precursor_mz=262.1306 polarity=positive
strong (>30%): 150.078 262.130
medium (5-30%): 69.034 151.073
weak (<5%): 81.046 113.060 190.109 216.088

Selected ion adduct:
[M+H]+
What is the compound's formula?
C12H15N5O2
Annotate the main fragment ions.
150.078 C6H8N5+; 69.034 C4H5O+
What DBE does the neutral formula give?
8
2D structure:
CNc1cnc(-c2noc(CC3CCOC3)n2)cn1
MS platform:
Bruker timsTOF Pro 2
Collision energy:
20 eV
CCS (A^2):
158.9
